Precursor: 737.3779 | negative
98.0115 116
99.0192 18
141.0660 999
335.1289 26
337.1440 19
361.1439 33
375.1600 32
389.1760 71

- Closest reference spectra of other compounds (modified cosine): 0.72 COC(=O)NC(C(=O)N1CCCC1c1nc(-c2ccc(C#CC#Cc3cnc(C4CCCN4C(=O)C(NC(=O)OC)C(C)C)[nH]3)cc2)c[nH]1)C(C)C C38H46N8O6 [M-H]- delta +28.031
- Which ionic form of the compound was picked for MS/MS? [M-H]-
- Give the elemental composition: C40H50N8O6
- Any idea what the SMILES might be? C(NC(=O)OC)(C(=O)N1CCCC1c1ncc(-c2ccc(-c3ccc(-c4cnc(C5CCCN5C(=O)C(NC(=O)OC)C(C)C)[nH]4)cc3)cc2)[nH]1)C(C)C
- Putative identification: Daclatasvir
- Instrument: Orbitrap ID-X
- Collision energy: NCE 60%
